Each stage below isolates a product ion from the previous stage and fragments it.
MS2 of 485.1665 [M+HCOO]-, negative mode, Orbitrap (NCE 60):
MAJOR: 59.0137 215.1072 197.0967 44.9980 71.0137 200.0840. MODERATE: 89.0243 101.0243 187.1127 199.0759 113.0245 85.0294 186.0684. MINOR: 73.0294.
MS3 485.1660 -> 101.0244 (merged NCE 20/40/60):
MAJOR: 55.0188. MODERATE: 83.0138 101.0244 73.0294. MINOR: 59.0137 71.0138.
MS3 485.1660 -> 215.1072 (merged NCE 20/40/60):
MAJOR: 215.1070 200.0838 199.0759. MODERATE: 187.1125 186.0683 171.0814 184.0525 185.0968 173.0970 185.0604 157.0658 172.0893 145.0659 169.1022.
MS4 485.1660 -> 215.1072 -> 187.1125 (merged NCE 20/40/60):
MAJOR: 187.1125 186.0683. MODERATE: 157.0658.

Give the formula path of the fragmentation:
C22H29O12- -(C18H24O9)-> C4H5O3-
C22H29O12- -(C8H14O10)-> C14H15O2- -(CO)-> C13H15O-
formula	C21H28O10
class	Organic oxygen compounds > Organooxygen compounds > Carbohydrates and carbohydrate conjugates
smiles	CC1=C2C(=O)C=C(COC3OC(CO)C(O)C(O)C3O)C2C2OC(=O)C(C)C2C(O)C1
name	Cichorioside B
